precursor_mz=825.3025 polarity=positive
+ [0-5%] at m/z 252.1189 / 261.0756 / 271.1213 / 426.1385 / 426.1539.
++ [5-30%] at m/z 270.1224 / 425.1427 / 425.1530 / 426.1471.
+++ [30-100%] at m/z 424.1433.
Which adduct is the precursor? [2M+Na]+. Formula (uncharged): C16H27N5O3S2. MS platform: Bruker timsTOF Pro 2. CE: 60 eV. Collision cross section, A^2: 273.1.
